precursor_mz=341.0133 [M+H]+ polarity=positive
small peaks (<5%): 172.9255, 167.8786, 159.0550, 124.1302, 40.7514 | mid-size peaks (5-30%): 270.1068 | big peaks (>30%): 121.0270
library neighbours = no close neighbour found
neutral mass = 340.0059
formula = C13H13BrN2O4
smiles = [nH]1cc(Br)cc1C(=O)N(C)Cc1cc(C(=O)O)c(C)o1
instrument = Bruker timsTOF Pro 2
collision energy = 60 eV
ccs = 232.6
